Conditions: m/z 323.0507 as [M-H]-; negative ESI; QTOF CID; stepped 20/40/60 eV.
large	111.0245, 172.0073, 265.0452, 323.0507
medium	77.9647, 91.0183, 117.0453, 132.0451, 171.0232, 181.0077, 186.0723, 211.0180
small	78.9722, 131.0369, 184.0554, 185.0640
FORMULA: C14H13FN2O4S
GROUPS: amide; sulfonamide; benzene ring; aryl fluoride
SMILES: S(N)(=O)(=O)c1ccc(NC(=O)COc2ccc(F)cc2)cc1
